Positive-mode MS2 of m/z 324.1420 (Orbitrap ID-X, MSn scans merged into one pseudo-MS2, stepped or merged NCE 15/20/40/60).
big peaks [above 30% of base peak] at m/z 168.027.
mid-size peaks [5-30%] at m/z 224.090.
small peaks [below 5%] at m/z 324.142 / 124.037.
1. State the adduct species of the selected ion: [M+Na]+
2. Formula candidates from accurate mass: C14H23NO6 (+0.8 ppm), C15H19N5O2 (-3.6 ppm), C9H24ClN5O4 (+3.6 ppm), C13H18F3N5 (+4.5 ppm), C7H21ClFN9O (-4.6 ppm); 13 CHNOPSFCl formulas within 5 ppm
3. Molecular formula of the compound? C14H23NO6
4. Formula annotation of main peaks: 224.090 C9H15NNaO4+, 168.027 C5H7NNaO4+, 124.037 C4H7NNaO2+
5. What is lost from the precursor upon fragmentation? C5H8O2 (a Boc group, as isobutene + CO2) to 224.090
6. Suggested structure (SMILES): CC(C)(C)OC(=O)N(C(=C)C(=O)OC)C(=O)OC(C)(C)C
